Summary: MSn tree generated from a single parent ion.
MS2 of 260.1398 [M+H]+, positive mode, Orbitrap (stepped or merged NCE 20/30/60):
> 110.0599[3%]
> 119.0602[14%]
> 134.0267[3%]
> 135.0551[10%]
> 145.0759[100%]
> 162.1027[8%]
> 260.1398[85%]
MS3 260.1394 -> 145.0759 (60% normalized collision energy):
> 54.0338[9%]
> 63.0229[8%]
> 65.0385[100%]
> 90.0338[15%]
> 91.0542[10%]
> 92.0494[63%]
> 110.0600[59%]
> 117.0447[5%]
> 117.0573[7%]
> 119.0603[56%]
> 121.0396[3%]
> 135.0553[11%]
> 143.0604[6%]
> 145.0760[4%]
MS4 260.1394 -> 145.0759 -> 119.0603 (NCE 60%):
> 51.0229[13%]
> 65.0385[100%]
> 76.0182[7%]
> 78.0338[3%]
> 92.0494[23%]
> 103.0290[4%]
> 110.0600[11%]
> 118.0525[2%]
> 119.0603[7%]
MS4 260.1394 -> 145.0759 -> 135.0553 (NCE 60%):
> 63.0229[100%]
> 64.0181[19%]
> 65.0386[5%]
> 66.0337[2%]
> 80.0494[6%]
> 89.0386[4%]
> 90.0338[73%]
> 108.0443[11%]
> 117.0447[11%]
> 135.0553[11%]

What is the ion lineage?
C14H18N3O2+ -(C5H9NO2)-> C9H9N2+ -(C2H2)-> C7H7N2+
Formula: C14H17N3O2
Smiles: Cc1cccc2nc(CNC(=O)C3CCOC3)cn12
